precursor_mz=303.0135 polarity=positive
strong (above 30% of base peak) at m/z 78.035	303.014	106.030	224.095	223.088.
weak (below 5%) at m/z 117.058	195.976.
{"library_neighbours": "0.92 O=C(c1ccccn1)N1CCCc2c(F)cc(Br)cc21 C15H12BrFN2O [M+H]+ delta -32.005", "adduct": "[M+H]+", "neutral_mass": "302.0055", "formula": "C14H11BrN2O", "fragments": "224.095 C14H12N2O+, 106.030 C6H4NO+, 78.035 C5H4N+", "smiles": "O=C(c1ccccn1)N1CCc2ccc(Br)cc21", "instrument": "Bruker timsTOF Pro 2", "collision_energy": "20/40/60 eV combined", "ccs": "160.0"}
